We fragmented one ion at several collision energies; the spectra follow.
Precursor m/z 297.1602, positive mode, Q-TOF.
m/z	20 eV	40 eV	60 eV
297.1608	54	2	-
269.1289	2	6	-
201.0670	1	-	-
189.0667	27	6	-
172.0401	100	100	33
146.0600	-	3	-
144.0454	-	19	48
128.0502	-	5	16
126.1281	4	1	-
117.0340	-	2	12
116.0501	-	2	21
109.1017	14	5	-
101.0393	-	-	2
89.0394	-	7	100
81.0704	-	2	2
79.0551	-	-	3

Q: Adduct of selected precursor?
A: [M+H]+
Q: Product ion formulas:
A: 189.0667 C10H9N2O2+; 172.0401 C10H6NO2+; 144.0454 C9H6NO+; 128.0502 C9H6N+; 116.0501 C8H6N+; 109.1017 C8H13+
Q: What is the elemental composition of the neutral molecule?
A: C18H20N2O2
Q: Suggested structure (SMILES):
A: O=C(NCC1(C2CC2)CCC1)c1c[nH]c(=O)c2ccccc12
